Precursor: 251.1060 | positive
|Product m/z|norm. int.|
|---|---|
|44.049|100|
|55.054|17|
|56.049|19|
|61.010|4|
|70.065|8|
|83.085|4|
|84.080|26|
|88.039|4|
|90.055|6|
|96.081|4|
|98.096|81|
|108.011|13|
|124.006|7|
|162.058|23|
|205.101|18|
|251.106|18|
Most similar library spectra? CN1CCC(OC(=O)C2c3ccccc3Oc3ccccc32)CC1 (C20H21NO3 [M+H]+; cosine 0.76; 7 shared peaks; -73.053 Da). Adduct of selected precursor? [M+H]+. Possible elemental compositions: C9H18N2O4S (0.0 ppm), C12H15ClN4 (+0.8 ppm), C9H15F5O2 (-2.0 ppm), C17H14O2 (-2.6 ppm); 9 CHNOPSFCl formulas within 5 ppm. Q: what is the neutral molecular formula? C9H18N2O4S. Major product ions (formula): 205.101 C8H17N2O2S+; 162.058 C6H12NO2S+; 108.011 C2H6NO2S+; 98.096 C6H12N+; 84.080 C5H10N+; 56.049 C3H6N+; 55.054 C4H7+; 44.049 C2H6N+. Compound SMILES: CC1CCCCN1S(=O)(=O)N(C)CC(=O)O. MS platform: Orbitrap ID-X, MSn scans merged into one pseudo-MS2. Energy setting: stepped or merged NCE 20/30/40/60.
